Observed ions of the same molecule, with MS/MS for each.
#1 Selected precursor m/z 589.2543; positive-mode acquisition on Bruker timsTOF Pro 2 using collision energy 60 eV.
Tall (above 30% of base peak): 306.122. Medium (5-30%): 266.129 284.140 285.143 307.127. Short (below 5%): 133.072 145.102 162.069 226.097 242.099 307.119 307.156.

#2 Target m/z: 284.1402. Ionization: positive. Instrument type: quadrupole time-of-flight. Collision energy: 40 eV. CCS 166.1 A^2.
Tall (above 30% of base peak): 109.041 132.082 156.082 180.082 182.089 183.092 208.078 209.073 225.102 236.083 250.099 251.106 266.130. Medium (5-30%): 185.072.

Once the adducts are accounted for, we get 283.1325 from 589.2543 as [2M+Na]+, 283.1329 from 284.1402 as [M+H]+.
{"formula": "C16H17N3O2", "fragments": "from the [M+H]+ precursor, 266.130 C16H16N3O+; 251.106 C15H13N3O+; 250.099 C15H12N3O+; 156.082 C11H10N+; 132.082 C9H10N+", "smiles": "COc1cc(C(=O)N2c3ccccc3CC2(C)C)ncn1"}
